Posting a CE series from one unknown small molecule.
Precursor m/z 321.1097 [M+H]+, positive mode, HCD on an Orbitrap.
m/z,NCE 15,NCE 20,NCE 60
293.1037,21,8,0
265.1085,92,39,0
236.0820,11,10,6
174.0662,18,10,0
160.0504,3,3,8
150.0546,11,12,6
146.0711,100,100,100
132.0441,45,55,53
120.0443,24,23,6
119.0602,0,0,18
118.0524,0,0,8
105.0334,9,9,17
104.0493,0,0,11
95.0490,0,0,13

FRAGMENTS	174.0662 C9H8N3O+, 146.0711 C8H8N3+, 119.0602 C7H7N2+
FORMULA	C16H12N6O2
SMILES	O=C(Cn1nnc2ccccc2c1=O)Nc1nc2ccccc2[nH]1
NAME	N-(1H-benzimidazol-2-yl)-2-(4-oxo-1,2,3-benzotriazin-3(4H)-yl)acetamide
